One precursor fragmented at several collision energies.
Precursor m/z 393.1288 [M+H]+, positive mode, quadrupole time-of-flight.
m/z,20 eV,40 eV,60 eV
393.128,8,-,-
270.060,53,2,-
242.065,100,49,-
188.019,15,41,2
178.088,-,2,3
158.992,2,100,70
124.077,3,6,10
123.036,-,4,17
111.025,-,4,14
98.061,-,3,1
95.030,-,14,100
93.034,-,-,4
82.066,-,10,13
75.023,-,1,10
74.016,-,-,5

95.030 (C6H4F+) becomes the base peak at high energy, while 242.065 (C11H13FNO2S+) holds that role at low energy.
- Annotate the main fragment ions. 270.060 C12H13FNO3S+; 242.065 C11H13FNO2S+; 188.019 C7H7FNO2S+; 158.992 C6H4FO2S+; 95.030 C6H4F+; 82.066 C5H8N+
- Molecular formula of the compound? C19H21FN2O4S
- Give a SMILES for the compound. COc1cccc(NC(=O)C2CCN(S(=O)(=O)c3ccccc3F)CC2)c1
- Identify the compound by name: 1-(2-fluorobenzenesulfonyl)-N-(3-methoxyphenyl)piperidine-4-carboxamide
